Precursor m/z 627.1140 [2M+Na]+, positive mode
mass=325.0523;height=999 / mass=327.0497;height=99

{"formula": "C16H12ClFN2O", "instrument": "Bruker timsTOF Pro 2", "collision_energy": "20 eV", "ccs": "281.7"}
